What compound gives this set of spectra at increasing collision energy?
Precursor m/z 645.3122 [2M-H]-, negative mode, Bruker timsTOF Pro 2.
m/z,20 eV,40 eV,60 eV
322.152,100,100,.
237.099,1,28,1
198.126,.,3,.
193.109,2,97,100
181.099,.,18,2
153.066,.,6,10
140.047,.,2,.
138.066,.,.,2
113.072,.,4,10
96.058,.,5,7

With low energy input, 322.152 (C14H20N5O4-) is the prominent product ion; with high energy input, 193.109 (C9H13N4O-) is.
{"formula": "C14H21N5O4", "smiles": "CC(C)NC(=O)N1CCCC1C(=O)Nc1ccn(CC(=O)O)n1"}
